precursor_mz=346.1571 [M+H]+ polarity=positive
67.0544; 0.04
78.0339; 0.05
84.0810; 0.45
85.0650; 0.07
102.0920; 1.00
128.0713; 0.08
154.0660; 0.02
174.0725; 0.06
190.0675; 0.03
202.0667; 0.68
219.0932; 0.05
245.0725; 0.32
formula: C18H20FN3O3
rdbe: 10
smiles: O=C(NCc1ccc(Oc2cccnc2)c(F)c1)N1CCCC1CO
name: (2R)-N-{[3-fluoro-4-(pyridin-3-yloxy)phenyl]methyl}-2-(hydroxymethyl)pyrrolidine-1-carboxamide
instrument: Bruker timsTOF Pro 2
collision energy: 40 eV
ccs: 172.6
